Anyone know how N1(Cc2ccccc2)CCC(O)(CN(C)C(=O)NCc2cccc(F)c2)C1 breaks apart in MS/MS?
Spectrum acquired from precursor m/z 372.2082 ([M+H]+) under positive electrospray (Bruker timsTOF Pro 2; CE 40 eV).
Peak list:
strong (>30%): 91.055 160.112 172.112
medium (5-30%): 84.081 221.165
weak (<5%): 68.050 143.086 190.123
CCS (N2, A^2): 184.8
